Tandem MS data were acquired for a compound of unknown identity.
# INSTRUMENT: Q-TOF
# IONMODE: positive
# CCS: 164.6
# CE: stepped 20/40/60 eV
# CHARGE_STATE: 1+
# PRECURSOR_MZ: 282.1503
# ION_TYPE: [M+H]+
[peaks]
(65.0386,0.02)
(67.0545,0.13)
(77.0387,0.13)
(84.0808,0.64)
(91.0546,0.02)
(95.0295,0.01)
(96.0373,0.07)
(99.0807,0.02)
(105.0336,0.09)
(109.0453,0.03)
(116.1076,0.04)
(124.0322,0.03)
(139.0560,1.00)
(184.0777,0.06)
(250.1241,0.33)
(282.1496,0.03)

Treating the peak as [M+H]+ leaves a neutral of 282.1503 - 1.0073 = 281.1430 Da.
Entry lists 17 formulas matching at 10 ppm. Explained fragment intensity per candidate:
C15H20FNO3 +1.1 ppm, 100%
C8H20FN7OS -1.4 ppm, 50%
C18H19NO2 +5.1 ppm, 95%
C8H17F2N7O2 +6.6 ppm, 51%
Flag: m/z 96.0373 has no C18H19NO2-derived formula; C15H20FNO3 gives C6H5F+.
Final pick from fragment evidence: C15H20FNO3, at +1.1 ppm, RDBE 6.
Subformula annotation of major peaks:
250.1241 C14H17FNO2+, loss of methanol (CH4O)
184.0777 C9H11FNO2+, loss of C6H10O
139.0560 C8H8FO+, loss of C7H13NO2
116.1076 C6H14NO+, loss of C9H7FO2
105.0336 C7H5O+, loss of C8H16FNO2
96.0373 C6H5F+, loss of C9H16NO3
84.0808 C5H10N+, loss of C10H11FO3
77.0387 C6H5+, loss of C9H16FNO3; phenyl
67.0545 C5H7+, loss of C10H14FNO3
Bond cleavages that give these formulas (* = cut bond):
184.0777 *NC(=O)Cc1ccc(OC)c(F)c1
139.0560 *Cc1ccc(OC)c(F)c1
116.1076 *NC1CCC1COC
105.0336 *c1ccc(OC)c(*)c1
Confirmed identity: 2-(3-fluoro-4-methoxyphenyl)-N-[(1R,2S)-2-(methoxymethyl)cyclobutyl]acetamide, C15H20FNO3, COCC1CCC1NC(=O)Cc1ccc(OC)c(F)c1
